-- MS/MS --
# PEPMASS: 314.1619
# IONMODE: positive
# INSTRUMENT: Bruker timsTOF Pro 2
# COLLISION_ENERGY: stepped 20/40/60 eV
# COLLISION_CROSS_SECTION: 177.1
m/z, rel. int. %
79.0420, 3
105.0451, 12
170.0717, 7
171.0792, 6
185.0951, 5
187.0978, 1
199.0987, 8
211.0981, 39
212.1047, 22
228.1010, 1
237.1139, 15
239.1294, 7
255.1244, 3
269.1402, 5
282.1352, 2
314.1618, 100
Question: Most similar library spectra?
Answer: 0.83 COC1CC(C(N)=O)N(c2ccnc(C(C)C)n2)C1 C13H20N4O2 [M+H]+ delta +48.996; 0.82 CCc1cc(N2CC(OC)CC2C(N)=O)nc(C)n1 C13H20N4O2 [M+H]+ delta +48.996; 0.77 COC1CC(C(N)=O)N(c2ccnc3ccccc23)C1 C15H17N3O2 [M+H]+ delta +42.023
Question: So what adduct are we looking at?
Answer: [M+H]+
Question: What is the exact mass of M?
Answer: 313.1539
Question: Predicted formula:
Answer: C16H19N5O2
Question: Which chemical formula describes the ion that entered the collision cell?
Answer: C16H20N5O2+
Question: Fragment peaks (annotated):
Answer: 269.1402 C15H17N4O+; 239.1294 C14H15N4+; 237.1139 C14H13N4+; 211.0981 C12H11N4+; 199.0987 C11H11N4+; 170.0717 C10H8N3+; 105.0451 C6H5N2+
Question: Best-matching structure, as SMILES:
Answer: COC1CC(C(N)=O)N(c2cc(C)nc(-c3ccncc3)n2)C1
